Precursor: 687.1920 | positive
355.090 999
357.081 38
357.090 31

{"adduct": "[2M+Na]+", "formula": "C14H18F2N2O3S", "instrument": "Bruker timsTOF Pro 2", "collision_energy": "20 eV", "ccs": "252.4"}
